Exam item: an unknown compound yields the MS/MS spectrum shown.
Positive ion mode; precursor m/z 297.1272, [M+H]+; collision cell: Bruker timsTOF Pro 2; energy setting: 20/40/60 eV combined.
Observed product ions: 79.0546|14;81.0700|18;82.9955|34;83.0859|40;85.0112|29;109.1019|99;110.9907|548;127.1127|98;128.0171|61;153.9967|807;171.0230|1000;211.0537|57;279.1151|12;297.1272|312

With [M+H]+ as the ion type, we get M = 297.1272 - 1.0073 = 296.1199.
Candidates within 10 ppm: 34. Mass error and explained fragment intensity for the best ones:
C14H20N2O3S +1.6 ppm, 100%
C9H21ClN6OS +4.4 ppm, 80%
C8H21N6O2PS +5.0 ppm, 71%
C11H18F2N2O5 +5.2 ppm, 48%
C11H22Cl2N4O +9.6 ppm, 47%
Highest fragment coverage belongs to C14H20N2O3S, which deviates by +1.6 ppm and has RDBE 6.
Peak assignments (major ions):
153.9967 C6H4NO2S+, loss of C8H17NO
128.0171 C5H6NOS+, loss of C9H15NO2
127.1127 C8H15O+, loss of C6H6N2O2S
110.9907 C5H3OS+, loss of C9H18N2O2
109.1019 C8H13+, loss of C6H8N2O3S
Candidate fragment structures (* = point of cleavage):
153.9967 *C(=O)c1ccc(C(N)=O)s1
128.0171 *c1ccc(C(N)=O)s1
127.1127 *C(CC)C1CCOCC1
The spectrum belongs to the C14H20N2O3S compound CCC(NC(=O)c1ccc(C(N)=O)s1)C1CCOCC1.
